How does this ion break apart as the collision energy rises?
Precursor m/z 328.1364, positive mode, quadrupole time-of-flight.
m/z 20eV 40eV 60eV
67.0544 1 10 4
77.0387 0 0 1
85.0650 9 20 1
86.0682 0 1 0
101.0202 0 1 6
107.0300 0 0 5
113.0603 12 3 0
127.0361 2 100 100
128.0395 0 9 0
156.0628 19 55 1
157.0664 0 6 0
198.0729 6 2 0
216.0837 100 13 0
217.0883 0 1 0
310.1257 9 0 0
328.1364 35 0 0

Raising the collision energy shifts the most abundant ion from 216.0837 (C10H12F2NO2+) to 127.0361 (C7H5F2+).
Ionization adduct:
[M+H]+
Formula:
C16H19F2NO4
Molecular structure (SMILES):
O=C(O)CCN(Cc1cccc(F)c1F)C(=O)C1CCCOC1
